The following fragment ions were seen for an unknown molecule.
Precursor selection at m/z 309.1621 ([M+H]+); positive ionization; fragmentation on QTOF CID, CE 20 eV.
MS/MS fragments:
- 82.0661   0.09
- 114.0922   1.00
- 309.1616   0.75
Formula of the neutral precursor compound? C16H21FN2O3. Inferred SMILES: COC1CC(C(=O)N2CCOc3cccc(F)c3C2)N(C)C1.
